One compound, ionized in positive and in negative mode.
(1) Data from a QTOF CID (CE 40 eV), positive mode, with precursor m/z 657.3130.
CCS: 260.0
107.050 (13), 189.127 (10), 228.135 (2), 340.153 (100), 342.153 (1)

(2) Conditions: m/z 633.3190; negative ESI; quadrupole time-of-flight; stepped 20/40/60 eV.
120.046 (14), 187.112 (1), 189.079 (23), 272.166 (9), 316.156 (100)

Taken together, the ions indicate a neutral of 317.1619 from 657.3130 as [2M+Na]+, 317.1631 from 633.3190 as [2M-H]-.
- Candidate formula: C18H23NO4
- Note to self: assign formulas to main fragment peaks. from the [2M-H]- precursor, 316.156 C18H22NO4-, 272.166 C17H22NO2-, 120.046 C7H6NO-
- In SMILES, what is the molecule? O=C(O)C1(C(=O)NCc2ccc(OC3CCCCC3)cc2)CC1
